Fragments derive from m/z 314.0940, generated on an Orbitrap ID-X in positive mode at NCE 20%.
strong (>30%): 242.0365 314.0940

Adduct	[M+H-H2O]+
Formula	C18H18ClNO3
Groups	amide, ketone, alcohol, benzene ring, aryl chloride
Smiles	CCC(CO)NC(=O)c1ccccc1C(=O)c1ccc(Cl)cc1
